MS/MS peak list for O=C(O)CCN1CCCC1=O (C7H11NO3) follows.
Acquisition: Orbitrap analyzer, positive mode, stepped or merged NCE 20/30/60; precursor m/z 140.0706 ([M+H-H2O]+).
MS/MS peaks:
98.060 (Intensität 100) C5H8NO+
70.065 (Intensität 27) C4H8N+
69.034 (Intensität 15) C4H5O+
140.070 (Intensität 11) C7H10NO2+
41.039 (Intensität 6) C3H5+
55.018 (Intensität 3) C3H3O+
